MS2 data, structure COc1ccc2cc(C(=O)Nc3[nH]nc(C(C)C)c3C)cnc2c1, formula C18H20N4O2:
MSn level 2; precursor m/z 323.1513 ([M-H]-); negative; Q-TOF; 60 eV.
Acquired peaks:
strong (>30%): 142.030 [C9H4NO-] 143.038 148.051 [C7H6N3O-] 149.059 164.083 [C8H10N3O-]
medium (5-30%): 116.026 169.041 [C10H5N2O-] 250.100
Ion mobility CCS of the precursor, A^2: 186.8
